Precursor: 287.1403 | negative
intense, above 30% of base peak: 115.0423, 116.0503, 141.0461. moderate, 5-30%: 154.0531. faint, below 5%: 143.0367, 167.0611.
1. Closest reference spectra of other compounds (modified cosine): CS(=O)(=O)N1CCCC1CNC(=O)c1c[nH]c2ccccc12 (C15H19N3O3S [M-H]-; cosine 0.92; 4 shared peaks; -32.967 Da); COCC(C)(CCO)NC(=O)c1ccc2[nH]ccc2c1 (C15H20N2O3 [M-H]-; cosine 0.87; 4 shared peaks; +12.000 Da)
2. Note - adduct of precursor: [M-H]-
3. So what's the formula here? C16H20N2O3
4. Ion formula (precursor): C16H19N2O3-
5. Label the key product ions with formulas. 167.0611 C11H7N2-, 141.0461 C9H5N2-, 116.0503 C8H6N-, 115.0423 C8H5N-
6. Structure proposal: COC(=O)C(CC(C)C)NC(=O)c1cc2ccccc2[nH]1
7. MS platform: Bruker timsTOF Pro 2
8. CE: 60 eV
9. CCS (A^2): 177.2
